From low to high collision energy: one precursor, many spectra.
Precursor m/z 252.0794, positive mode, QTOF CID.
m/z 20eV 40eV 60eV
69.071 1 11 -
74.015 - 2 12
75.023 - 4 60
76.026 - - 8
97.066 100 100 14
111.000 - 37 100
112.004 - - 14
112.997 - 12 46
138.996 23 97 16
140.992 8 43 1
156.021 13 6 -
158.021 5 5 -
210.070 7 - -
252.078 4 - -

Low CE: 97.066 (C6H9O+) most intense. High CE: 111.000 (C6H4Cl+) most intense.
{"adduct": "[M+H-H2O]+", "fragments": "156.021 C7H7ClNO+; 138.996 C7H4ClO+; 111.000 C6H4Cl+; 97.066 C6H9O+; 75.023 C6H3+; 74.015 C6H2+; 69.071 C5H9+", "formula": "C13H16ClNO3", "smiles": "CCC(C)(CC(=O)O)NC(=O)c1ccccc1Cl"}
